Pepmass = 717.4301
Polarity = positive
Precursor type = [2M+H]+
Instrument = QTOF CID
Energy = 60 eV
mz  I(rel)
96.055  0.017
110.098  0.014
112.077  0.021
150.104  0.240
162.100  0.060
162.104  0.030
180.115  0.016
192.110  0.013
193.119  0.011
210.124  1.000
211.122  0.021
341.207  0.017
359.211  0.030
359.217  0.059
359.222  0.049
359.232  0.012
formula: C18H26N6O2
fragments: 210.124 C10H16N3O2+, 162.104 C9H12N3+, 150.104 C8H12N3+
smiles: Cc1noc(CC2(O)CCCN(Cc3nnc(C4CC4)n3C3CC3)C2)n1
